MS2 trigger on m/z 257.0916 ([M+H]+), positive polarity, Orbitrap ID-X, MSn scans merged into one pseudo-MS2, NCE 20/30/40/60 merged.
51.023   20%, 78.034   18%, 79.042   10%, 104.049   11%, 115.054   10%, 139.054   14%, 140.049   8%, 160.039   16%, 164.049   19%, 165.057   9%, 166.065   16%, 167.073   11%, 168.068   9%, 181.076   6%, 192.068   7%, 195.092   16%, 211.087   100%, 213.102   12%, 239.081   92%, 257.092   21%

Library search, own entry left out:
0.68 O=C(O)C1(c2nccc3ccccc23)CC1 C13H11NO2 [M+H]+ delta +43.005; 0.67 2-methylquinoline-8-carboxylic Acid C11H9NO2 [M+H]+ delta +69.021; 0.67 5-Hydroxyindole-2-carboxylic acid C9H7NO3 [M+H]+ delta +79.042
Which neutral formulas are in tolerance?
C12H14F2N2S (-1.0 ppm), C14H12N2O3 (-1.8 ppm), C9H21ClN2S2 (+3.3 ppm), C7H9FN8O2 (+4.2 ppm); 12 CHNOPSFCl formulas within 5 ppm
Chemical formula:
C14H12N2O3
Record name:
3-methyl-2-(pyridine-4-amido)benzoic acid
Top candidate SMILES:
Cc1cccc(C(=O)O)c1NC(=O)c1ccncc1
